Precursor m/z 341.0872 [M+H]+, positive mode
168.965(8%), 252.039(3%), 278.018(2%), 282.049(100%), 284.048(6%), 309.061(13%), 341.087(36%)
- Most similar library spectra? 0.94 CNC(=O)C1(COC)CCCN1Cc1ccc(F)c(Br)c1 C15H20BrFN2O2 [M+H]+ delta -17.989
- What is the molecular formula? C15H21BrN2O2
- Which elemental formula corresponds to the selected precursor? C15H22BrN2O2+
- Which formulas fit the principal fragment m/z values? 309.061 C14H18BrN2O+, 282.049 C13H17BrNO+, 168.965 C7H6Br+
- Suggested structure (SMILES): CNC(=O)C1(COC)CCCN1Cc1ccccc1Br
- Instrument: Bruker timsTOF Pro 2
- CE: 20 eV
